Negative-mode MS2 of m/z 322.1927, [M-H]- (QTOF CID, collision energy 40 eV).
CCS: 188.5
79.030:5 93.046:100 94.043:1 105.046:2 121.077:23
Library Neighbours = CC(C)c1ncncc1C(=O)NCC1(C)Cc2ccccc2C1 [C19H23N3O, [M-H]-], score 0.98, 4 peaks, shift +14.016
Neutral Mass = 323.1998
Formula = C20H25N3O
Fragments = 121.077 C7H9N2-, 79.030 C4H3N2-
Smiles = CC(C)c1ncncc1C(=O)NC1CCC(c2ccccc2)CC1
